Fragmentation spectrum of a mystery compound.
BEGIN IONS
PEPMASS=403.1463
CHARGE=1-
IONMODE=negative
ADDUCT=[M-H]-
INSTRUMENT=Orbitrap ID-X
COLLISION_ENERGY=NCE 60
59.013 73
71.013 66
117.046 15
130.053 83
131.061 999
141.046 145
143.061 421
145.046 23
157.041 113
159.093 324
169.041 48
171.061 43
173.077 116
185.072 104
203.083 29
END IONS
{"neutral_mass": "404.1536", "precursor_ion": "C24H20FN2O3-", "formula": "C24H21FN2O3", "name": "ONO-AE3-208", "smiles": "CC(C(=O)Nc1cc(C#N)ccc1CCCC(=O)O)c1ccc(F)c2ccccc12"}
